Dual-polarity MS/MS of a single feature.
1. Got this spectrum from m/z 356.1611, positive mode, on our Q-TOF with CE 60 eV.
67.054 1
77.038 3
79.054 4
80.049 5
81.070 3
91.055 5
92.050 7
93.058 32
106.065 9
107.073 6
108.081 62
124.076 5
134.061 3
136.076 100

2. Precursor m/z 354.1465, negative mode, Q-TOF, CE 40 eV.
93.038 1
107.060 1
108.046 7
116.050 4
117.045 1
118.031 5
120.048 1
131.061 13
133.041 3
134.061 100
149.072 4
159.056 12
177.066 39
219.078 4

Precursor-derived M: 355.1538 from 356.1611 as [M+H]+; 355.1538 from 354.1465 as [M-H]-.
Q: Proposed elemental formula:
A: C19H21N3O4
Q: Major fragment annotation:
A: from the [M-H]- precursor, 177.066 C9H9N2O2-, 159.056 C9H7N2O-, 134.061 C8H8NO-, 131.061 C8H7N2-, 108.046 C6H6NO-
Q: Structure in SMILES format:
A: CC(=O)N1CC(C(=O)NCc2c(C)cc(C)[nH]c2=O)Oc2ccccc21
Q: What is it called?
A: 4-acetyl-N-[(4,6-dimethyl-2-oxo-1,2-dihydropyridin-3-yl)methyl]-3,4-dihydro-2H-1,4-benzoxazine-2-carboxamide
